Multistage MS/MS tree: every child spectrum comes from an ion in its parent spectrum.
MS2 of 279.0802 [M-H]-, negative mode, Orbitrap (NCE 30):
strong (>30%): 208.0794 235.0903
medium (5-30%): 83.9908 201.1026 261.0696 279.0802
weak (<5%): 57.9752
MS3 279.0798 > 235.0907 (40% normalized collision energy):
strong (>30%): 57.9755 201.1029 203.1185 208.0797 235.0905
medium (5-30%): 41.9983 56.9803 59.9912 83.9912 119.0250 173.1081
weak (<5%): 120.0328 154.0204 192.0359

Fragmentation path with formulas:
C13H15N2O3S- -(CO2)-> C12H15N2OS-
Question: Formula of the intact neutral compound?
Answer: C13H16N2O3S
Question: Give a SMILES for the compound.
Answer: C1C2CCCCC2N(C(=O)c2cscn2)C1C(=O)O
